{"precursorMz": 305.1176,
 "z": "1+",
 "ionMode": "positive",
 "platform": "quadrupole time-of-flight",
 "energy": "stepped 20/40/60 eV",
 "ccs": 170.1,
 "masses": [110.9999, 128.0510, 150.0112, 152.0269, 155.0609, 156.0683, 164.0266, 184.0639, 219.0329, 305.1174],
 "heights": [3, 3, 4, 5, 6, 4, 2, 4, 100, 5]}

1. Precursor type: [M+H]+
2. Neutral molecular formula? C15H17ClN4O
3. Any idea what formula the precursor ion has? C15H18ClN4O+
4. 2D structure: Cc1c(C(=O)N2CCNCC2)cnn1-c1ccccc1Cl
5. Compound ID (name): 1-[1-(2-chlorophenyl)-5-methyl-1H-pyrazole-4-carbonyl]piperazine
